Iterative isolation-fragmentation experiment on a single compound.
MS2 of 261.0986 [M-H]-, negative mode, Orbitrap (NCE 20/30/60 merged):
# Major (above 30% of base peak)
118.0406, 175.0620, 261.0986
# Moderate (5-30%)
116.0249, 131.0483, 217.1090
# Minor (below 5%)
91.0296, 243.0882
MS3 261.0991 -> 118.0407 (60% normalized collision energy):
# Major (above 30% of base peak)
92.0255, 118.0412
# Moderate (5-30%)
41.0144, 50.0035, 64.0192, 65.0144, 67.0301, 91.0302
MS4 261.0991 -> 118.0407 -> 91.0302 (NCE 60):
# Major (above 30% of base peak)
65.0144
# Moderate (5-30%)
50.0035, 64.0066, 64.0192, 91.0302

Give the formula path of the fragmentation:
C12H13N4O3- -(C6H9NO3)-> C6H4N3- -(CHN)-> C5H3N2-
Question: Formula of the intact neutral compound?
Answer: C12H14N4O3
Question: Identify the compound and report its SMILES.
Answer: CN(CCCC(=O)O)C(=O)c1ncnc2[nH]ccc12
